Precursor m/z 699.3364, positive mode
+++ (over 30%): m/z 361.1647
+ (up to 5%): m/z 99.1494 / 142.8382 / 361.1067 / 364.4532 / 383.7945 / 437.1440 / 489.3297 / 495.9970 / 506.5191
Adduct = [2M+Na]+
Formula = C19H22N4O2
Instrument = Bruker timsTOF Pro 2
Collision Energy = 40 eV
Ccs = 269.8
